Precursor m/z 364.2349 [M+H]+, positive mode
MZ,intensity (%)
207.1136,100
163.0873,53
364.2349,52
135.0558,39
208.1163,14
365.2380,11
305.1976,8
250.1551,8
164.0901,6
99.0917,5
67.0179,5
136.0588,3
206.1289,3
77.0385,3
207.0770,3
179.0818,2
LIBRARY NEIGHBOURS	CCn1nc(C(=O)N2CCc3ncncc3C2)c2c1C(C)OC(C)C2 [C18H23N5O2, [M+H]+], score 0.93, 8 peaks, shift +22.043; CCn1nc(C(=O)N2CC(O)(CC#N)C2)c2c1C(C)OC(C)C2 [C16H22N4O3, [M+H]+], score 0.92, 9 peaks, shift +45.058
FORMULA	C18H29N5O3
GROUPS	amide, tertiary amine, piperazine, pyrazole
SMILES	CCn1nc(C(=O)N2CCN(CC(=O)NC)CC2)c2c1C(C)OC(C)C2
INSTRUMENT	Bruker timsTOF Pro 2
COLLISION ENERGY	stepped 20/40/60 eV
CCS	197.0
